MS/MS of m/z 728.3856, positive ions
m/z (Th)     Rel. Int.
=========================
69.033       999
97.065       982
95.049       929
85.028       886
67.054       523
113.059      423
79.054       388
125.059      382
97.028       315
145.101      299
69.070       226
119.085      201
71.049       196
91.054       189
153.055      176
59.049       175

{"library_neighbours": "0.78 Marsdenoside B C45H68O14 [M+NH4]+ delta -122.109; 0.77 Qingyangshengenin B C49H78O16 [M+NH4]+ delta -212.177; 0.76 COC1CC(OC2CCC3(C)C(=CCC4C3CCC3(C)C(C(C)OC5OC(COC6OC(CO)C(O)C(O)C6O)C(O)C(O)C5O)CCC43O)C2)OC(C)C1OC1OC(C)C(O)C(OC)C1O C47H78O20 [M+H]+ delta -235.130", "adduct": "[M+NH4]+", "formula": "C36H54O14", "fragments": "125.059 C7H9O2+, 113.059 C6H9O2+, 97.065 C6H9O+, 95.049 C6H7O+, 85.028 C4H5O2+, 79.054 C6H7+, 69.033 C4H5O+, 67.054 C5H7+", "rdbe": "10", "class": "Steroids and steroid derivatives / Steroid lactones", "np_class": "Terpenoids; Steroids; Cardenolides", "groups": "lactone, aldehyde, alcohol, methoxy, glycoside, steroid-type tetracycle", "smiles": "COC1CC(OC2CCC3(C=O)C4CCC5(C)C(C6=CC(=O)OC6)CCC5(O)C4CCC3(O)C2)OC(C)C1OC1OC(CO)C(O)C(O)C1O", "name": "Strophanthin K", "reported_from": "Strophanthus kombe, Adonis tianschanica, Adonis mongolica", "instrument": "Orbitrap ID-X", "collision_energy": "NCE 60"}
